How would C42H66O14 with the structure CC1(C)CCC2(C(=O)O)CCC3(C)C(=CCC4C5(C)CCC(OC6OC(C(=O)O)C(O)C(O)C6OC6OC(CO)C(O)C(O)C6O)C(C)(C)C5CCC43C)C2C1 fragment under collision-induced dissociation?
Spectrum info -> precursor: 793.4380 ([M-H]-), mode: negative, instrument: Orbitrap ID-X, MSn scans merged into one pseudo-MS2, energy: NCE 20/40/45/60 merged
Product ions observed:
Mass: 55.0188,59.0135,71.0136,85.0293,89.0241,99.0087,101.0241,113.0242
Abund: 0.438,0.550,0.564,0.612,0.303,1.000,0.449,0.435
